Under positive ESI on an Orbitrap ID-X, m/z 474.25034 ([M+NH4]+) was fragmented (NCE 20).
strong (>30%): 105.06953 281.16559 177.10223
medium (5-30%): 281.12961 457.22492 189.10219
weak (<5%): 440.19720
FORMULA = C27H28N4O3
RDBE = 16
SMILES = Cc1ccc(CNC(=O)c2cccc(CNC(=O)Nc3ccc4c(c3)CCC(=O)N4C)c2)cc1
